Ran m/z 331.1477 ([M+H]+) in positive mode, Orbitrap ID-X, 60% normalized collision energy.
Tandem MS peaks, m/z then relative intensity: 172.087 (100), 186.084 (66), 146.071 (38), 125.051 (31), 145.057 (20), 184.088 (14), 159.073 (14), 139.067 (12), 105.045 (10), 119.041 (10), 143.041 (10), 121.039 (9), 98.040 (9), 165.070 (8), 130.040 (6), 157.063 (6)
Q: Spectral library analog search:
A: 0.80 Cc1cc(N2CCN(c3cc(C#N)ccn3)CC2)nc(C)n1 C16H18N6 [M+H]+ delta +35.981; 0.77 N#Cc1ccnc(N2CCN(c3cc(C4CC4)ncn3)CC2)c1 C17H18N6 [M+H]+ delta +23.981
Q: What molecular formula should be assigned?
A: C16H16F2N6
Q: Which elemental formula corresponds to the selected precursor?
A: C16H17F2N6+
Q: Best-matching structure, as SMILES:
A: Cc1nc(C(F)F)cc(N2CCN(c3ncccc3C#N)CC2)n1
